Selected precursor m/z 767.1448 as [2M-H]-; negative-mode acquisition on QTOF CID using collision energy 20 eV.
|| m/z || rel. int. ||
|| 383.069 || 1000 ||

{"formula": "C17H15F3N2O3S"}
